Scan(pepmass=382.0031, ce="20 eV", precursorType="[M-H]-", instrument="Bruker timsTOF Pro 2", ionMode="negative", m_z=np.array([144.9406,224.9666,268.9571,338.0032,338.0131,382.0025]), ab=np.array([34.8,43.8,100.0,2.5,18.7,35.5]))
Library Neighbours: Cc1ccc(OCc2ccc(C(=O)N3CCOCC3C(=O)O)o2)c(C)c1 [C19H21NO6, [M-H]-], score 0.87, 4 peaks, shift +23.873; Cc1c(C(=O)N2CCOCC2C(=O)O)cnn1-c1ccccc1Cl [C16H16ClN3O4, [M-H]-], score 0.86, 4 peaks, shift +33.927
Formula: C14H14BrN3O5
Fragments: 338.0131 C13H13BrN3O3-; 224.9666 C8H6BrN2O-; 144.9406 C3H2BrN2-
Smiles: O=C(O)C1COCCN1C(=O)c1ccc(Cn2cc(Br)cn2)o1
